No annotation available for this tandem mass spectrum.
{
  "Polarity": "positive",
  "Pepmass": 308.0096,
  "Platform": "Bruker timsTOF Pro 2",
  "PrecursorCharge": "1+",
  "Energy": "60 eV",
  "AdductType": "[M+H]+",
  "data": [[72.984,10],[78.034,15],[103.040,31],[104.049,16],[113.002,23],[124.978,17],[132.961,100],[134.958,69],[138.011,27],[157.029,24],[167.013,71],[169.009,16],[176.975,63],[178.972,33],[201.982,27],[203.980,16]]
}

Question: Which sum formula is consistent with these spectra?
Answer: C11H11Cl2NO5
Question: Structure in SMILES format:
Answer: COC(C)(C(=O)O)C(=O)Nc1cc(Cl)c(O)c(Cl)c1
